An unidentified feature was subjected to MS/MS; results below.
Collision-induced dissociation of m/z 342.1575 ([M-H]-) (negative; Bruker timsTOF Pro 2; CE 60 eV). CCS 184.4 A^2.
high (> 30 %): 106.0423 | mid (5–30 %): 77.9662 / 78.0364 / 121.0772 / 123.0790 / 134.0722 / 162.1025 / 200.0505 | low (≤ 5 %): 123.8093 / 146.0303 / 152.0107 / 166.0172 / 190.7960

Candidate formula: C17H21N5O3. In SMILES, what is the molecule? Cc1cccc([N+](=O)[O-])c1C(=O)NC1CCc2nnc(C(C)C)n2C1.
